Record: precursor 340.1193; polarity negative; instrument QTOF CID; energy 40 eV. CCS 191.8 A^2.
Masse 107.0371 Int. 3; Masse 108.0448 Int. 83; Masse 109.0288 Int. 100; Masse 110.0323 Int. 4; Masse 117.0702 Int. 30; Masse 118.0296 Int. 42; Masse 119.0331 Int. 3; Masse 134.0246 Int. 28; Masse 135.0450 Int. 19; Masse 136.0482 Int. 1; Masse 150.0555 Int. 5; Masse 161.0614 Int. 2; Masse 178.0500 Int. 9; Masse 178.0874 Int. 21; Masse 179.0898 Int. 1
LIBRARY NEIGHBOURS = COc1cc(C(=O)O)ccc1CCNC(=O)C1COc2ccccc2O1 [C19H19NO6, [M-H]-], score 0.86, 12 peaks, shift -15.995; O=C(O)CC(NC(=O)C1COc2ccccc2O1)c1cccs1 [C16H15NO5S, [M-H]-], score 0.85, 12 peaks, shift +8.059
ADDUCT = [M-H]-
CANDIDATE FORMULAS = C19H19NO5 (+0.7 ppm), C9H17F6N5O2 (-6.1 ppm), C9H20ClF4N5O2 (+7.1 ppm), C12H24NO8P (+7.7 ppm); 62 CHNOPSFCl formulas within 10 ppm
FORMULA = C19H19NO5
FRAGMENTS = 118.0296 C7H4NO-; 117.0702 C9H9-; 109.0288 C6H5O2-
SMILES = Cc1cccc(C(CC(=O)O)NC(=O)C2COc3ccccc3O2)c1
